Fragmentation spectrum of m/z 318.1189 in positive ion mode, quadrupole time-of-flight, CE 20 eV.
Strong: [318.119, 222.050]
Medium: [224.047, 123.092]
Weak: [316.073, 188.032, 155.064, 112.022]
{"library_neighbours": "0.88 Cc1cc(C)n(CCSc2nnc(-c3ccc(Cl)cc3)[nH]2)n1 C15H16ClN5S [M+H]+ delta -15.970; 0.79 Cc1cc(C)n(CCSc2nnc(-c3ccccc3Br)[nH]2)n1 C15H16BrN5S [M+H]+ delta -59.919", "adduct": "[M+H]+", "formula": "C15H16FN5S", "precursor_ion": "C15H17FN5S+", "fragments": "222.050 C10H9FN3S+, 155.064 C7H11N2S+, 123.092 C7H11N2+", "smiles": "Cc1cc(C)n(CCSc2nnc(-c3ccccc3F)[nH]2)n1"}
